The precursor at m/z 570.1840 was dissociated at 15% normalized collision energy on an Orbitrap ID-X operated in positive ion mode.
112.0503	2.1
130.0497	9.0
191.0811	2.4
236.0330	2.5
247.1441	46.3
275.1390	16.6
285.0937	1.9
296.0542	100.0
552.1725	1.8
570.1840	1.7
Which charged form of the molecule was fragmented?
[M+H]+
Formulas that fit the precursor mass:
C19H39Cl2FN5O5PS (-0.6 ppm), C28H32F4NO3PS (-1.7 ppm), C26H27F4N3O7 (-3.1 ppm); 292 CHNOPSFCl formulas within 5 ppm
Best-fit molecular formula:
C26H27F4N3O7
Which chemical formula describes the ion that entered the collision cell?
C26H28F4N3O7+
Key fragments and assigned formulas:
296.0542 C11H10F4NO4+; 275.1390 C15H19N2O3+; 247.1441 C14H19N2O2+; 130.0497 C5H8NO3+
Superclass/class:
Organic acids and derivatives > Peptidomimetics > Hybrid peptides
Functional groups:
carboxylic acid; amide; ketone; benzene ring; aryl fluoride
Structure, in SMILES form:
CC(NC(=O)C(=O)Nc1ccccc1C(C)(C)C)C(=O)NC(CC(=O)O)C(=O)COc1c(F)c(F)cc(F)c1F
Name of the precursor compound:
Emricasan
